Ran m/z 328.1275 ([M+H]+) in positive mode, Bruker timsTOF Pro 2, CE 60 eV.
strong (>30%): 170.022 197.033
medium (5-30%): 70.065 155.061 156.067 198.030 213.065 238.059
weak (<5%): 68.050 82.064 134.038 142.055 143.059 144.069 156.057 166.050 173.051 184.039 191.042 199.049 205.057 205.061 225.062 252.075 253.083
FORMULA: C15H16F3N3O2
SMILES: C(F)(F)(F)c1cc(N2CCN(C(=O)COC)CC2)ccc1C#N
